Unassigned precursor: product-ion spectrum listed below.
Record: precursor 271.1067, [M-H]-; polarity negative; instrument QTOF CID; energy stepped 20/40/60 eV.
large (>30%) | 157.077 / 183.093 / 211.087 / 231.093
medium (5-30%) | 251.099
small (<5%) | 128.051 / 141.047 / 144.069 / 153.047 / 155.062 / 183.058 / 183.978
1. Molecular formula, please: C13H15F3N2O
2. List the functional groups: amide; aniline nitrogen; benzene ring; trifluoromethyl
3. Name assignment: 4,4,4-trifluoro-N-(1,2,3,4-tetrahydroquinolin-6-yl)butanamide
4. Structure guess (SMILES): O=C(CCC(F)(F)F)Nc1ccc2c(c1)CCCN2
